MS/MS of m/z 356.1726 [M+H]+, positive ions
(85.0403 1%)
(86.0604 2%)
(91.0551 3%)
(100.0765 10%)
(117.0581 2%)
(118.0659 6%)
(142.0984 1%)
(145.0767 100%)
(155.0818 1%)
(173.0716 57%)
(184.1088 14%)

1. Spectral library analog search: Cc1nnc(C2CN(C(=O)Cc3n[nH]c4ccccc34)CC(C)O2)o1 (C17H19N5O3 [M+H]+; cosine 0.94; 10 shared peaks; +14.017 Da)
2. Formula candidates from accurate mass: C18H21N5O3 (+2.5 ppm), C13H27FN3O5P (-5.4 ppm), C8H22ClF4N9 (+8.6 ppm); 45 CHNOPSFCl formulas within 10 ppm
3. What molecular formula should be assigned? C18H21N5O3
4. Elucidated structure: Cc1nnc(C2CN(C(=O)Cc3nn(C)c4ccccc34)CC(C)O2)o1
5. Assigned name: 2-(1-methyl-1H-indazol-3-yl)-1-[(2R,6R)-2-methyl-6-(5-methyl-1,3,4-oxadiazol-2-yl)morpholin-4-yl]ethan-1-one
6. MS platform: Bruker timsTOF Pro 2
7. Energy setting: 40 eV
8. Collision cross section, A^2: 178.6
